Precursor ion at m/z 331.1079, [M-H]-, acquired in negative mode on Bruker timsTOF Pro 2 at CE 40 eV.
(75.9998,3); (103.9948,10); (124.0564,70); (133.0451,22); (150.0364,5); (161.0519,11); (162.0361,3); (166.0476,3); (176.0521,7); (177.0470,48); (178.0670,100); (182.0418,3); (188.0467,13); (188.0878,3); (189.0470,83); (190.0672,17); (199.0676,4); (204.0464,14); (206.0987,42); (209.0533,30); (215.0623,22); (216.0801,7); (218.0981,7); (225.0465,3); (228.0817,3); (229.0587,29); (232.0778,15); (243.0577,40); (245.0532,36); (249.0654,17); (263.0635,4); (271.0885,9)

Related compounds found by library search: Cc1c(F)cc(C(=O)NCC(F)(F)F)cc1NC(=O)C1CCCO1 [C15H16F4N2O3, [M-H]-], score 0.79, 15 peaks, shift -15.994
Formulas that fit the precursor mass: C15H16F4N2O2 (+1.2 ppm), C9H21FN4O6S (-4.2 ppm), C13H21N2O6P (+4.4 ppm), C12H20F4N2O2S (-9.0 ppm); 74 CHNOPSFCl formulas within 10 ppm
Molecular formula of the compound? C15H16F4N2O2
Please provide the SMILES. Cc1c(F)cc(C(=O)NCC(F)(F)F)cc1NC(=O)C1CCC1
